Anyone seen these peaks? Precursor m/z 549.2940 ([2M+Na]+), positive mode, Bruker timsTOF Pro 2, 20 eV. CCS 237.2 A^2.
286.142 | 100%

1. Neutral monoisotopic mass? 263.1521
2. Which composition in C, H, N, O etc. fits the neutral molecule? C15H21NO3
3. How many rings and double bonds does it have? 6
